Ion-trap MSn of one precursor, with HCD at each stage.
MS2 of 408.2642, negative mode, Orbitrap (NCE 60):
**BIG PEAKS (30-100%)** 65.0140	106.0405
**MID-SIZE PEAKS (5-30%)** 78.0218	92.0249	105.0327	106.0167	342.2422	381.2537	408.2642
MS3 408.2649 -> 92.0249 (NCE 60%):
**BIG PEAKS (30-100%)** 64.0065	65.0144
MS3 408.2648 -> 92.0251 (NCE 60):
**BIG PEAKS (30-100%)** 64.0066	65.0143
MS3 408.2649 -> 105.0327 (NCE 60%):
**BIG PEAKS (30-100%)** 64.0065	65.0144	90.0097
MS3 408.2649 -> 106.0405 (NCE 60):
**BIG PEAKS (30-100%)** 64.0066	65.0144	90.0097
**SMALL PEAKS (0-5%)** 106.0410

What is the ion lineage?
C25H34N3O2- -(C21H32O2)-> C4H2N3-
C25H34N3O2- -(C21H32O2)-> C4H2N3-
C25H34N3O2- -(C20H31O2)-> C5H3N3-
C25H34N3O2- -(C20H30O2)-> C5H4N3-
- What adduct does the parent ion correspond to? [M-H]-
- Molecular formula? C25H35N3O2
- Library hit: Zuranolone
- What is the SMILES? CC1(O)CCC2C(CCC3C2CCC2(C)C(C(=O)Cn4cc(C#N)cn4)CCC32)C1
